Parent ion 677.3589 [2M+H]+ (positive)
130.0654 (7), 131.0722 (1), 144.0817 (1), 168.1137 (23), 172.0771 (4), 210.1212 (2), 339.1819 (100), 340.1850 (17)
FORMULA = C19H22N4O2
FRAGMENTS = 339.1819 C19H23N4O2+, 172.0771 C11H10NO+, 168.1137 C8H14N3O+, 130.0654 C9H8N+
SMILES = CCc1nc(C2CCCN2C(=O)CCc2c[nH]c3ccccc23)no1
INSTRUMENT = Bruker timsTOF Pro 2
COLLISION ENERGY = stepped 20/40/60 eV
CCS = 266.0
